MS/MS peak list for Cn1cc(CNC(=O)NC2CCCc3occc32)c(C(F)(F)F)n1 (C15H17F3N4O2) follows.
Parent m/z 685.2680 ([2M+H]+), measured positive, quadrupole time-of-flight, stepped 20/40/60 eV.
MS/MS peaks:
Major:
121.0650 [C8H9O+]	343.1374 [C15H18F3N4O2+]
Moderate:
223.0791 [C10H9F2N4+]	138.0913 [C8H12NO+]	203.0740 [C7H9F2N4O+]
CCS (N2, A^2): 250.8
